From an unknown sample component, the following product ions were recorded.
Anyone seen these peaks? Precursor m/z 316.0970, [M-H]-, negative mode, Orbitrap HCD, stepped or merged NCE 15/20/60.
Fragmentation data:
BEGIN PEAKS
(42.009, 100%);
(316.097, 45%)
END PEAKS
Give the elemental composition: C15H16ClN5O
Enter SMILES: CCCn1nnnc1NCc1ccc(-c2ccccc2Cl)o1
